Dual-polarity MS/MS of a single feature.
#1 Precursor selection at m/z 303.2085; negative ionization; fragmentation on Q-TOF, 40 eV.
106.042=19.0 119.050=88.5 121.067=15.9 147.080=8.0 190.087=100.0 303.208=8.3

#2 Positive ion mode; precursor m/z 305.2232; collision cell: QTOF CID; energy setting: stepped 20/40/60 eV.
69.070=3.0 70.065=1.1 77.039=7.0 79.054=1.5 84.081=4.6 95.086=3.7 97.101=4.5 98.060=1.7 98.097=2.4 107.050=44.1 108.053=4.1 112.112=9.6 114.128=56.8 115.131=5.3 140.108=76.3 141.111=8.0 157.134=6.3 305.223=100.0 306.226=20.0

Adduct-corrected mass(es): 304.2158 from 303.2085 as [M-H]-; 304.2159 from 305.2232 as [M+H]+.
Formula: C18H28N2O2
Fragments: from the [M-H]- precursor, 190.087 C11H12NO2-; 147.080 C10H11O-; 121.067 C8H9O-; 119.050 C8H7O-; 106.042 C7H6O-
Smiles: CC(CCc1ccc(O)cc1)NC(=O)N1CCCCCCC1
